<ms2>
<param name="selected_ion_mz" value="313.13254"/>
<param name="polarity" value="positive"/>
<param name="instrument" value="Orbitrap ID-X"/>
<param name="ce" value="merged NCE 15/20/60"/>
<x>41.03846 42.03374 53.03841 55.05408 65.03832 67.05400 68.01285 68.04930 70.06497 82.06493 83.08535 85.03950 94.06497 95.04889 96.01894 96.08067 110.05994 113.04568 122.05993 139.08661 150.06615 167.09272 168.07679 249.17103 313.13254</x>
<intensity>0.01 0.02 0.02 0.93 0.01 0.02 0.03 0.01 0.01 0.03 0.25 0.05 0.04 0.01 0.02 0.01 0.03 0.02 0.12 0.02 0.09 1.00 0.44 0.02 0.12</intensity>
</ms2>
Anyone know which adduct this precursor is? [M+H]+. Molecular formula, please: C13H20N4O3S. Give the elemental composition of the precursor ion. C13H21N4O3S+. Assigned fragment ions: 167.09272 C7H11N4O+, 150.06615 C7H8N3O+, 83.08535 C6H11+, 55.05408 C4H7+. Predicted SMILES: O=C(NS(=O)(=O)C1CCCCC1)c1cn(CC2CC2)nn1.
